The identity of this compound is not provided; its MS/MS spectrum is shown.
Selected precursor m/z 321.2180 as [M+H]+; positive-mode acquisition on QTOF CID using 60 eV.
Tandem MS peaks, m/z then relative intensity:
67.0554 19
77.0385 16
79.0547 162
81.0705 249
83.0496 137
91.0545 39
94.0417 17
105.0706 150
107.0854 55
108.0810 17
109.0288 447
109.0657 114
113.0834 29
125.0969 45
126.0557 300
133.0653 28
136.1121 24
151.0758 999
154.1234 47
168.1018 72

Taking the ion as [M+H]+, the neutral mass is 321.2180 - 1.0073 = 320.2107 Da.
My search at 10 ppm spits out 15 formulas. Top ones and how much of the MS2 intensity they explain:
C11H28N8OS +0.1 ppm, 67%
C18H28N2O3 +2.3 ppm, 100%
C13H29ClN6O +5.0 ppm, 80%
C13H26F2N6O -9.0 ppm, 67%
The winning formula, C18H28N2O3, shows a +2.3 ppm deviation and RDBE 6.
Diagnostic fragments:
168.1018 C9H14NO2+, loss of C9H15NO
151.0758 C9H11O2+, loss of C9H18N2O
126.0557 C6H8NO2+, loss of C12H21NO
109.0657 C7H9O+, loss of C11H20N2O2
109.0288 C6H5O2+, loss of C12H24N2O
105.0706 C8H9+, loss of C10H20N2O3
83.0496 C5H7O+, loss of C13H22N2O2
81.0705 C6H9+, loss of C12H20N2O3
79.0547 C6H7+, loss of C12H22N2O3
Parts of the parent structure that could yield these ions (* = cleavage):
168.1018 *NC(=O)c1cc(C(C)C)oc1C
151.0758 *C(=O)c1cc(C(C)C)oc1C
126.0557 *NC(=O)c1cc(*)oc1C
109.0288 *C(=O)c1cc(*)oc1C
Note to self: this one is C1CN(C2CCCC2NC(=O)c2cc(C(C)C)oc2C)CC1O, C18H28N2O3.
